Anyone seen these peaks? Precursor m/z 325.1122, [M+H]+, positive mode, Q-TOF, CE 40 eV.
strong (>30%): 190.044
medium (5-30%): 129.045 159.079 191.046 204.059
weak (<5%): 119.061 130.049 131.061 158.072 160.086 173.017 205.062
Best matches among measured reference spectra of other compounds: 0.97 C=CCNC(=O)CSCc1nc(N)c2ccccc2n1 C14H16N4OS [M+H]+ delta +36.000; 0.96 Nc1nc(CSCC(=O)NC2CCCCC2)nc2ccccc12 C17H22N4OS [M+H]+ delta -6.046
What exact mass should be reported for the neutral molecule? 324.1045
Top-ranked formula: C17H16N4OS
Peak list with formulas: 204.059 C10H10N3S+; 190.044 C9H8N3S+; 173.017 C9H5N2S+; 129.045 C8H5N2+
double_bond_equivalents: 12
Which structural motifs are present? amide, thioether, benzene ring, pyrimidine
Report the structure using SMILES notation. Nc1nc(CSCC(=O)Nc2ccccc2)nc2ccccc12
